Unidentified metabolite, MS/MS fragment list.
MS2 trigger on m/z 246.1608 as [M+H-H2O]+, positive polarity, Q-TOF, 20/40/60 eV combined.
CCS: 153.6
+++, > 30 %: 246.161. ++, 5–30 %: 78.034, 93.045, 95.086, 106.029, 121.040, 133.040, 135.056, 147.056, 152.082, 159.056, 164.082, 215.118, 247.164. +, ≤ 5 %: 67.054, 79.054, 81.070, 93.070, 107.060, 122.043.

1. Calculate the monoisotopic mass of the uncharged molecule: 263.1634
2. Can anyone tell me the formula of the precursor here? C14H20N3O+
3. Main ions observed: 215.118 C13H15N2O+; 133.040 C7H5N2O+; 121.040 C6H5N2O+
4. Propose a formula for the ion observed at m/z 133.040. C7H5N2O+
5. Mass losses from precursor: CH5N (methylamine) to 215.118
6. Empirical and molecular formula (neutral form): C14H21N3O2
7. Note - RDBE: 6
8. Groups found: amide; alcohol; aniline nitrogen; pyridine
9. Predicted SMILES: CNC(=O)c1cccnc1NCC1(O)CCCCC1
